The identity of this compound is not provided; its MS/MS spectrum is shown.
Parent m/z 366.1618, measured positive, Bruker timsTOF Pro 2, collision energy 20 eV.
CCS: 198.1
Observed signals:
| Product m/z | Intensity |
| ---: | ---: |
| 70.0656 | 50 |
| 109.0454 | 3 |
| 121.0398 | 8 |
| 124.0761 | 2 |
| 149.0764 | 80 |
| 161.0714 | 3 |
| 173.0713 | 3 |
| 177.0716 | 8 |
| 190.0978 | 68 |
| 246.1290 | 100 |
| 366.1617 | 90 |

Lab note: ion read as [M+H]+, so M = 366.1618 - 1.0073 = 365.1545 Da.
Elemental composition C21H20FN3O2 (+1.6 ppm, RDBE 13), picked from 73 formulas within 10 ppm.
Candidate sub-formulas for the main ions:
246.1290 C15H17FNO+, loss of C6H4N2O
190.0978 C10H12N3O+, loss of C11H9FO
177.0716 C11H10FO+, loss of C10H11N3O
173.0713 C10H9N2O+, loss of C11H12FNO
149.0764 C10H10F+, loss of C11H11N3O2
121.0398 C6H5N2O+, loss of C15H16FNO
70.0656 C4H8N+, loss of C17H13FN2O2; pyrrolinium (proline/pyrrolidine immonium)
Fragment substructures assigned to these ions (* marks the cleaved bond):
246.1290 *C1CCN(C(=O)C2CC(c3ccc(F)cc3)C2)C1
190.0978 *N1CCC(Oc2ccc(C#N)cn2)C1
177.0716 *C(=O)C1CC(c2ccc(F)cc2)C1
173.0713 *CCC(C*)Oc1ccc(C#N)cn1
The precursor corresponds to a C21H20FN3O2 species with structure N#Cc1ccc(OC2CCN(C(=O)C3CC(c4ccc(F)cc4)C3)C2)nc1.
This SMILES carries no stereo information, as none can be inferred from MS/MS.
